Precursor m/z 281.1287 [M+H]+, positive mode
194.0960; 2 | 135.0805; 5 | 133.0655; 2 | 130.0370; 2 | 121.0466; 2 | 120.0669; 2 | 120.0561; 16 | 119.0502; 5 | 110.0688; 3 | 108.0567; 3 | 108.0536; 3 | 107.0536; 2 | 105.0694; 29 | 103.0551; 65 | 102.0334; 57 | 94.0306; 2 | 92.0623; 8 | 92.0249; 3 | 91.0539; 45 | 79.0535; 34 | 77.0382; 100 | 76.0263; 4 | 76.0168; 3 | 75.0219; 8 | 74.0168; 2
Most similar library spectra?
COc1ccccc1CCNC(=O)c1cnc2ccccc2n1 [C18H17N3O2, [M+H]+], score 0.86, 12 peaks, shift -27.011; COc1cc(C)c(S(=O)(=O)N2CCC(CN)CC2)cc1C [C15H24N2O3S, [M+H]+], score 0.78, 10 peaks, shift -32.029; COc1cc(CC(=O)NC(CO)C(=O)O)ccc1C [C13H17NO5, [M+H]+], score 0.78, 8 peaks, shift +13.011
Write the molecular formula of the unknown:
C17H16N2O2
Which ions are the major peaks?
103.0551 C8H7+; 102.0334 C7H4N+; 77.0382 C6H5+
Unsaturation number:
11
Which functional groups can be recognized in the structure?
amide, methoxy, nitrile, benzene ring
Proposed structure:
COc1ccc(CCNC(=O)c2ccc(C#N)cc2)cc1
Instrument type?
Bruker timsTOF Pro 2
Energy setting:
60 eV
Collision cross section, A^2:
168.6
